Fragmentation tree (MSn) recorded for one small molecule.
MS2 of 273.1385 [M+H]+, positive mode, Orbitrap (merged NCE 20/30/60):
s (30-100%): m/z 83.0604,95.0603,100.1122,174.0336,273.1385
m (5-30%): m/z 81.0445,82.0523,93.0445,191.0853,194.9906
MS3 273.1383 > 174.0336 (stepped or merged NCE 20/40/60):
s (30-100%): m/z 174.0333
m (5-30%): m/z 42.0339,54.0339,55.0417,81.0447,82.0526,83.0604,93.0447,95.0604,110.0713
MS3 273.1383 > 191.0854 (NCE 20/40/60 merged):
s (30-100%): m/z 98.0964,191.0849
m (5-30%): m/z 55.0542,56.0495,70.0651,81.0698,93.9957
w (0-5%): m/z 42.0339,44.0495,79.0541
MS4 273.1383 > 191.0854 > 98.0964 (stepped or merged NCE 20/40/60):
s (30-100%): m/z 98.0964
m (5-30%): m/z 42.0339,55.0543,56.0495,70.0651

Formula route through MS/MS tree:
C11H21N4O2S+ -(C6H13N)-> C5H8N3O2S+
C11H21N4O2S+ -(C4H6N2)-> C7H15N2O2S+ -(CH3NO2S)-> C6H12N+
formula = C11H20N4O2S
smiles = n1cc(CNS(=O)(=O)N2CCCCC2C)c(C)[nH]1
